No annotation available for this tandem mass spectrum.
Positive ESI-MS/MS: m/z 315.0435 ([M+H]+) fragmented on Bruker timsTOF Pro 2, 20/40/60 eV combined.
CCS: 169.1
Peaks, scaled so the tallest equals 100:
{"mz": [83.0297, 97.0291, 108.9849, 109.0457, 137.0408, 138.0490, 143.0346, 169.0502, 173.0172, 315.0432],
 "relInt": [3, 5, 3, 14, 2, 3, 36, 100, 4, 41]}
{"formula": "C14H12ClFO5", "name": "5-[2-(4-chloro-3-fluorophenoxy)ethoxy]-2-(hydroxymethyl)-4H-pyran-4-one", "smiles": "O=c1cc(CO)occ1OCCOc1ccc(Cl)c(F)c1"}
